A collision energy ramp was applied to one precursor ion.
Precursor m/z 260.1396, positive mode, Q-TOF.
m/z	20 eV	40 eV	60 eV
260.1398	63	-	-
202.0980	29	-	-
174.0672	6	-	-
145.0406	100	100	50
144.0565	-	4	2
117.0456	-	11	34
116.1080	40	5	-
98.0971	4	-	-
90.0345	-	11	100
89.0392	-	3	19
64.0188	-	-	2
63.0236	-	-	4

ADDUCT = [M+H]+
FRAGMENTS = 202.0980 C11H12N3O+, 145.0406 C8H5N2O+, 117.0456 C7H5N2+, 116.1080 C6H14NO+
FORMULA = C14H17N3O2
SMILES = CC1COCCCN1C(=O)c1n[nH]c2ccccc12
